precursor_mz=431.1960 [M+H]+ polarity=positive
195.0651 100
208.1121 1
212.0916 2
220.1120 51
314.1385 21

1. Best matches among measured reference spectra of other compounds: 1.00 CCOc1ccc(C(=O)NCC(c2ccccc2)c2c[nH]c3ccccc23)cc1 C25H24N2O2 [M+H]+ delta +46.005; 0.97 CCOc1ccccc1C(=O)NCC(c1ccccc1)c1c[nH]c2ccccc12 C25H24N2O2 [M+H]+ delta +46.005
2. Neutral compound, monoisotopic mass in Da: 430.1893
3. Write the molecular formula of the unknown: C26H26N2O4
4. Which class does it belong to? Organoheterocyclic compounds > Indoles and derivatives
5. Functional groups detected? amide, methoxy, benzene ring, indole
6. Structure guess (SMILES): c1c(C(=O)NCC(c2ccccc2)c2c[nH]c3ccccc23)cc(OC)c(OC)c1OC
7. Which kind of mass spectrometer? Orbitrap ID-X
8. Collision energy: NCE 20%
